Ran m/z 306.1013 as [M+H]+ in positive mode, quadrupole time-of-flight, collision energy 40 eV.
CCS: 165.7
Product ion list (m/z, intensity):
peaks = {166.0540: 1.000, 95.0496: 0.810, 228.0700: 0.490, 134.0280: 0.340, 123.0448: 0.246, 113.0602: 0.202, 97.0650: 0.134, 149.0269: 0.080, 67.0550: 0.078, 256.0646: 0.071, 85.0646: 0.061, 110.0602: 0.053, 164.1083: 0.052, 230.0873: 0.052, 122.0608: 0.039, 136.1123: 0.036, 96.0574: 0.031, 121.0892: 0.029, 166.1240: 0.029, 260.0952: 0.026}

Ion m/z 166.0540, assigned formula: C5H12NO3S+. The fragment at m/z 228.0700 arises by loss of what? C2H6O3. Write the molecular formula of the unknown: C12H19NO6S. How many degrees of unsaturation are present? 4. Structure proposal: COC1CS(=O)(=O)CC1NC(=O)C1(C(=O)O)CC1(C)C. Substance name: 1-[(4-methoxy-1,1-dioxo-1lambda6-thiolan-3-yl)carbamoyl]-2,2-dimethylcyclopropane-1-carboxylic acid.
